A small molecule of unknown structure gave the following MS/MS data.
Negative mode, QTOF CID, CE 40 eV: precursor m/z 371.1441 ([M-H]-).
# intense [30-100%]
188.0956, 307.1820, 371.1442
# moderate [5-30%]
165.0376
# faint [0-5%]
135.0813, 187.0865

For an [M-H]- ion, the uncharged species has mass 371.1441 + 1.0073 = 372.1514 Da.
Taking C20H24N2O3S from the 97 candidates at 10 ppm (+1.6 ppm error, RDBE 10).
Breaking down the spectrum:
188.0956 C11H12N2O-, loss of C9H11O2S
165.0376 C9H9OS-, loss of C11H14N2O2
Assigned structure Cc1cc(C)c(S(=O)(=O)Nc2ccc(C(=O)N3CCCC3)cc2)c(C)c1; molecular formula C20H24N2O3S.
